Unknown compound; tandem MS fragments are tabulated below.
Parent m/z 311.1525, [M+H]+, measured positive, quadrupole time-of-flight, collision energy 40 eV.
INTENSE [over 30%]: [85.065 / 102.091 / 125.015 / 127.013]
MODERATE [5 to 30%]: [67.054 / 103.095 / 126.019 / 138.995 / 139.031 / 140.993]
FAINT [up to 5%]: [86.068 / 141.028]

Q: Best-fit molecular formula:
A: C16H23ClN2O2
Q: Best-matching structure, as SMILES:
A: CC(C)(CNC(=O)NCC1CCOC1)c1ccccc1Cl
Q: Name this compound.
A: 1-[2-(2-chlorophenyl)-2-methylpropyl]-3-[(oxolan-3-yl)methyl]urea
